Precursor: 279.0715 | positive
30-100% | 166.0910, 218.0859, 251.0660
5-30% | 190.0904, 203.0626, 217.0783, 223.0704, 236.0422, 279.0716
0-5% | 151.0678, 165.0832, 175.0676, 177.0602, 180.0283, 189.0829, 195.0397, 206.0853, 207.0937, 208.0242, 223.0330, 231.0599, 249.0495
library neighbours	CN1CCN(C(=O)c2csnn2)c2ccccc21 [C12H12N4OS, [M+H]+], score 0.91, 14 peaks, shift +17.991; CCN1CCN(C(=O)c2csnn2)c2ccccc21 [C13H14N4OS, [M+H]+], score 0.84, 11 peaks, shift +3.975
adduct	[M+H]+
formula	C12H11FN4OS
smiles	CN1CCN(C(=O)c2csnn2)c2ccc(F)cc21
instrument	Bruker timsTOF Pro 2
collision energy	20 eV
ccs	156.1
